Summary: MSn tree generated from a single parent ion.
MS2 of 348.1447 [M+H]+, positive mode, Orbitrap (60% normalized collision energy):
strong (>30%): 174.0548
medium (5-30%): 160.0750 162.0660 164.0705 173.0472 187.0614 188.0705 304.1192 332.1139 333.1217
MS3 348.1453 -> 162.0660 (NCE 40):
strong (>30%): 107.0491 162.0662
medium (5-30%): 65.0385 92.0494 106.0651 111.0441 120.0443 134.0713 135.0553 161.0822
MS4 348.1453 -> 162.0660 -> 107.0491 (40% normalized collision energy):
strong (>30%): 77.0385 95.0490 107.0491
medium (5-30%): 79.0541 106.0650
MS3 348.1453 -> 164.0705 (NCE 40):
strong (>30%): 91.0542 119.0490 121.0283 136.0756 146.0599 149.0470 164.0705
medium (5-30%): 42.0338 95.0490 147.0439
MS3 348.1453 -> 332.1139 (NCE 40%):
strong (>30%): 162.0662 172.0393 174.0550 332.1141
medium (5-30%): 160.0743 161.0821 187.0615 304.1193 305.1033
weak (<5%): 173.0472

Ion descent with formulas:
C19H18N5O2+ -(CH4)-> C18H14N5O2+
formula: C19H17N5O2
smiles: CC1(C)C(=O)Nc2ccc(C(=O)Nc3ccc(-n4cnnc4)cc3)cc21
